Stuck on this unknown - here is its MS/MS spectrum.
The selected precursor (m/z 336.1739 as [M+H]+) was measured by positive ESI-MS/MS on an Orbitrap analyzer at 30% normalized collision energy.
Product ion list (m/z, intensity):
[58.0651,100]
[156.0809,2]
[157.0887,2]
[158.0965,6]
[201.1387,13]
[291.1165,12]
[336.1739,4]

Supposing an [M+H]+ ion, M works out to 336.1739 - 1.0073 = 335.1666 Da.
Taking C17H25N3O2S from the 16 candidates at 5 ppm (-0.4 ppm error, RDBE 7).
With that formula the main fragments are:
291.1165 C15H19N2O2S+, loss of dimethylamine or ethylamine (C2H7N)
201.1387 C13H17N2+, loss of C4H9NO2S
158.0965 C11H12N+, loss of C6H14N2O2S
58.0651 C3H8N+, loss of C14H18N2O2S; dimethyliminium
Structural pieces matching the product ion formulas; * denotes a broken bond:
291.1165 *CCc1c[nH]c2ccc(CS(=O)(=O)N3CCCC3)cc12
201.1387 *Cc1ccc2[nH]cc(CCN(C)C)c2c1
158.0965 *CCc1c[nH]c2ccc(C*)cc12
58.0651 *CN(C)C
Which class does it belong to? Indoles and derivatives / Tryptamines and derivatives
We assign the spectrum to Almotriptan, formula C17H25N3O2S, SMILES C1CCN(S(=O)(=O)Cc2ccc3[nH]cc(CCN(C)C)c3c2)C1.
